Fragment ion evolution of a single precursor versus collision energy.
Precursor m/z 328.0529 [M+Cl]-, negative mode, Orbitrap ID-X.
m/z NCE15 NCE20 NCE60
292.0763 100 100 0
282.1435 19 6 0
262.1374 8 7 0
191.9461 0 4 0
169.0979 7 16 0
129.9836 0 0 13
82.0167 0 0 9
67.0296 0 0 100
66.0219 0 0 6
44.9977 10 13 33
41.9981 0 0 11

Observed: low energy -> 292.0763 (C13H14N3O3S-) base peak; high energy -> 67.0296 (C3H3N2-) base peak.
What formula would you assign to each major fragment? 292.0763 C13H14N3O3S-, 67.0296 C3H3N2-. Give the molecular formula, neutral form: C13H15N3O3S. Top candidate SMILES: COc1cccc2c1CCC2NS(=O)(=O)c1cn[nH]c1.
